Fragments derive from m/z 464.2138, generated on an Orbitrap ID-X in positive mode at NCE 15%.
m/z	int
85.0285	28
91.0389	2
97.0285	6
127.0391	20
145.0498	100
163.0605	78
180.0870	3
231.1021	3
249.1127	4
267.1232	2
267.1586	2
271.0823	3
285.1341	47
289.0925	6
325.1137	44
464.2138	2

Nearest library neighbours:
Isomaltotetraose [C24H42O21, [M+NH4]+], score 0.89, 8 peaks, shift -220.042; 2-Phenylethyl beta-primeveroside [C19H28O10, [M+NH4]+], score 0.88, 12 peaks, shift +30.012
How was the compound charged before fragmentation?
[M+NH4]+
Theoretical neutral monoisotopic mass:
446.1788
Neutral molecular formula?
C20H30O11
What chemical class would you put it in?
Carbohydrates and carbohydrate conjugates
Identify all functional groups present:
alcohol, glycoside, benzene ring
Identify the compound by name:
Phenethyl sophoroside
Deduced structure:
C1(CO)OC(OCCc2ccccc2)C(OC2OC(CO)C(O)C(O)C2O)C(O)C1O
